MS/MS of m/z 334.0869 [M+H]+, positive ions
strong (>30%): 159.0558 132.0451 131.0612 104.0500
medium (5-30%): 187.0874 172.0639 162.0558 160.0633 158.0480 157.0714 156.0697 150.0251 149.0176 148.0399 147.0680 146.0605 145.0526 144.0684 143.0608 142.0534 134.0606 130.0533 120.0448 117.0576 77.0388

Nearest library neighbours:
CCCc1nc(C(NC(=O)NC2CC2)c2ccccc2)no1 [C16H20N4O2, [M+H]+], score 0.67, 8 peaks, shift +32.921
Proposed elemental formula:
C15H15N3O4S
Assign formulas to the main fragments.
160.0633 C9H8N2O+, 159.0558 C9H7N2O+, 144.0684 C9H8N2+, 143.0608 C9H7N2+, 131.0612 C8H7N2+, 130.0533 C8H6N2+, 77.0388 C6H5+
Any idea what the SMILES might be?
COc1ccc(-n2ccnc2S(=O)(=O)Cc2cc(C)on2)cc1
Instrument:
Bruker timsTOF Pro 2
Which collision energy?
60 eV
